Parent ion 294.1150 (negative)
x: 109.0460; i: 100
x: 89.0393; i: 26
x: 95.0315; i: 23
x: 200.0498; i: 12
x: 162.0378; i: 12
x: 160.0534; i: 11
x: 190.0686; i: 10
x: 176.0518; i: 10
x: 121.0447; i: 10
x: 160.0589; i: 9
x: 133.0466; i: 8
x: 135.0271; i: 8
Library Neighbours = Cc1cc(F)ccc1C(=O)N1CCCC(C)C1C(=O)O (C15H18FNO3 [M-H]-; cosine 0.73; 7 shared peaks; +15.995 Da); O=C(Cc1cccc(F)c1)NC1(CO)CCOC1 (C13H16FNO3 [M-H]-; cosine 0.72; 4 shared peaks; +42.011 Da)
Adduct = [M-H]-
Formula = C15H18FNO4
Fragments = 190.0686 C11H9FNO-, 162.0378 C9H5FNO-, 109.0460 C7H6F-, 95.0315 C6H4F-, 89.0393 C7H5-
Groups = carboxylic acid; amide; methoxy; benzene ring; pyrrolidine; aryl fluoride
Smiles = COCC1(C(=O)O)CCCN1C(=O)c1cc(F)ccc1C
Instrument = Bruker timsTOF Pro 2
Collision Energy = 60 eV
Ccs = 164.0
